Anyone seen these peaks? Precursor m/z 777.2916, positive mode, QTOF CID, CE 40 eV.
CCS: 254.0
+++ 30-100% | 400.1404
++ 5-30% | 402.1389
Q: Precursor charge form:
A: [2M+Na]+
Q: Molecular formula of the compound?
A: C19H24ClN3O3
Q: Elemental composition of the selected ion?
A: C38H48Cl2N6NaO6+
